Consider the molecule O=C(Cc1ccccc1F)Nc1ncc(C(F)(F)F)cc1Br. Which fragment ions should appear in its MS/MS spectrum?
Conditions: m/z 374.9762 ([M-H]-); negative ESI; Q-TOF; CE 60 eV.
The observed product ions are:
78.919; 100 Br- | 88.000; 6 | 109.046; 9 C7H6F- | 112.000; 44 | 139.011; 28 C6HF2N2- | 159.017; 65 C6H2F3N2-
Collision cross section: 168.4
